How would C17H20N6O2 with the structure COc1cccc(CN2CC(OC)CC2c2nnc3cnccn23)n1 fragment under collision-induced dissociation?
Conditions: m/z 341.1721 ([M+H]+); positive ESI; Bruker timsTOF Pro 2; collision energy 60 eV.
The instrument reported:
tall (> 30 %)	122.0603 [C7H8NO+]
medium (5–30 %)	77.0391 [C6H5+] 79.0420 [C5H5N+] 79.0546 92.0499 [C6H6N+] 94.0655 [C6H8N+] 107.0370 189.1025 [C11H13N2O+]
Ion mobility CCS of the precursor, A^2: 178.2
